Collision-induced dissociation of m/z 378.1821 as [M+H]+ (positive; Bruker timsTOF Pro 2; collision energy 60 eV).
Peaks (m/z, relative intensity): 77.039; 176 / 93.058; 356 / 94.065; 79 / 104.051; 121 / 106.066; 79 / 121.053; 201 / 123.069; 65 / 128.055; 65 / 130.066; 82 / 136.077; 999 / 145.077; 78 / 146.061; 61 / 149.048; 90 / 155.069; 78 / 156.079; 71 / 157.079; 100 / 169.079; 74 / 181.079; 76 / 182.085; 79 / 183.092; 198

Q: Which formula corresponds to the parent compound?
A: C22H23N3O3
Q: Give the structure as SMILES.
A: COc1ccc(NC(=O)C2CCOC2c2cnn(-c3ccccc3)c2)c(C)c1
